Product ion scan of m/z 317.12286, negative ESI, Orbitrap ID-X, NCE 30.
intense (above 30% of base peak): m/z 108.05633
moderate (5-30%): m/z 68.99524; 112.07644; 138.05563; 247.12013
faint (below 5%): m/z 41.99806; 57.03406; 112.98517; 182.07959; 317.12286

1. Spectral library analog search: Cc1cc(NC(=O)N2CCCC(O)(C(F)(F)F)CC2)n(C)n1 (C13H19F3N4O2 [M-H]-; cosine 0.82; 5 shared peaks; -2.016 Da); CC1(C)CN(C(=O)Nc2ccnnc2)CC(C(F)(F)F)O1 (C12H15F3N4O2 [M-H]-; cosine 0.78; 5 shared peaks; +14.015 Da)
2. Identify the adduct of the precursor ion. [M-H]-
3. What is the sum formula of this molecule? C13H17F3N4O2
4. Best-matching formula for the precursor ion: C13H16F3N4O2-
5. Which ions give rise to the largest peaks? 247.12013 C12H15N4O2-, 138.05563 C7H8NO2-, 112.07644 C6H10NO-, 108.05633 C5H6N3-, 68.99524 CF3-
6. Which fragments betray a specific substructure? 41.99806 = cyanate
7. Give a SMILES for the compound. Cc1nccc(NC(=O)N2CCCC(O)(C(F)(F)F)CC2)n1
